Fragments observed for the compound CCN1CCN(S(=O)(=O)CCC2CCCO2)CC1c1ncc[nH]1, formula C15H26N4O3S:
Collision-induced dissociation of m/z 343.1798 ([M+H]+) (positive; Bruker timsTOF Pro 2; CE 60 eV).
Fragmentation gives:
#mass | Height | Annotation
69.046 | 6 | C3H5N2+
80.050 | 2 | C5H6N+
81.046 | 3 | C4H5N2+
81.071 | 2 | C6H9+
82.054 | 5 | C4H6N2+
82.066 | 3 | C5H8N+
83.061 | 34 | C4H7N2+
84.081 | 3 | C5H10N+
95.061 | 8 | C5H7N2+
96.069 | 38 | C5H8N2+
97.077 | 45 | C5H9N2+
110.084 | 3 | C6H10N2+
111.093 | 100 | C6H11N2+
112.100 | 38 | C6H12N2+
122.072 | 2 | C6H8N3+
125.108 | 2 | 
182.142 | 3 | 
CCS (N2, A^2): 178.9
